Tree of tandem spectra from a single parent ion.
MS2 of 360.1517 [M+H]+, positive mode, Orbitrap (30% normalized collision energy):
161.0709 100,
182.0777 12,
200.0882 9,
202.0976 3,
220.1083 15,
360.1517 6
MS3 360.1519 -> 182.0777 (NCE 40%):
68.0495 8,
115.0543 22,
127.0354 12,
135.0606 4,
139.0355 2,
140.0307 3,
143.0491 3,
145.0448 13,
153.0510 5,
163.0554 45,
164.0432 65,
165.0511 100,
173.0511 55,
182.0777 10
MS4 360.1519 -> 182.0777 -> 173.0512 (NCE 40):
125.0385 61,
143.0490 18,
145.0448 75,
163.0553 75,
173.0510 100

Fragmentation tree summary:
C19H20F2N3O2+ -(C9H10N2O2)-> C10H10F2N+
{"formula": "C19H19F2N3O2", "smiles": "O=C(Nc1ccc2c(n1)CCC2)N1CC(O)CC1c1ccc(F)c(F)c1"}
